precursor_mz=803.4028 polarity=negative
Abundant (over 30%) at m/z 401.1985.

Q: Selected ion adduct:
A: [2M-H]-
Q: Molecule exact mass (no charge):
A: 402.2056
Q: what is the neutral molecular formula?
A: C24H26N4O2
Q: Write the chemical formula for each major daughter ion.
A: 401.1985 C24H25N4O2-
Q: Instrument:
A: Bruker timsTOF Pro 2
Q: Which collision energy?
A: 20 eV
Q: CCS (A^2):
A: 267.1
